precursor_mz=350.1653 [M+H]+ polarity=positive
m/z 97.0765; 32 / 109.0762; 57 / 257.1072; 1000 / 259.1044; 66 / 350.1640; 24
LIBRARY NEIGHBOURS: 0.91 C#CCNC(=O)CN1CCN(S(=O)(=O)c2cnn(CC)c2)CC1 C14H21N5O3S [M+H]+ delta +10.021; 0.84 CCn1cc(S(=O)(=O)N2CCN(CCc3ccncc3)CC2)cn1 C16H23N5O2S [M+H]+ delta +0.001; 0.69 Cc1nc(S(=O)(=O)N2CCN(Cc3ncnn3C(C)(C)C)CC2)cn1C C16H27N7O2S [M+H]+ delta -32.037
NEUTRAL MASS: 349.1572
FORMULA: C16H23N5O2S
FRAGMENTS: 257.1072 C10H17N4O2S+, 109.0762 C6H9N2+, 97.0765 C5H9N2+
GROUPS: tertiary amine, sulfonamide, pyridine, piperazine, imidazole
SMILES: Cc1nc(S(=O)(=O)N2CCN(CCc3ccncc3)CC2)cn1C
INSTRUMENT: Bruker timsTOF Pro 2
COLLISION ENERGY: 20 eV
CCS: 180.5
